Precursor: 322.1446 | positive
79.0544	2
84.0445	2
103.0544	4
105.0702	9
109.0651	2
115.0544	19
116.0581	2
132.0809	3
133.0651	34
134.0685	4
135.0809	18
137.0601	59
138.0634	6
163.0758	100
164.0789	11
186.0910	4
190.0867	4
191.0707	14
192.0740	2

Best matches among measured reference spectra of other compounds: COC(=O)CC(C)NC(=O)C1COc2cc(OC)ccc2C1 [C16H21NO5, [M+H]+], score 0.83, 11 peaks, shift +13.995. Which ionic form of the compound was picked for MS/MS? [M+H]+. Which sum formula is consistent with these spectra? C20H19NO3. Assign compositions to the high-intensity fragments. 163.0758 C10H11O2+, 137.0601 C8H9O2+, 135.0809 C9H11O+, 133.0651 C9H9O+, 115.0544 C9H7+. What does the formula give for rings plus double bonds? 12. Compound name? 7-methoxy-N-(3-phenylprop-2-yn-1-yl)-3,4-dihydro-2H-1-benzopyran-3-carboxamide. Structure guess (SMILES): COc1ccc2c(c1)OCC(C(=O)NCC#Cc1ccccc1)C2. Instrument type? Bruker timsTOF Pro 2. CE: 40 eV. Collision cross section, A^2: 179.8.
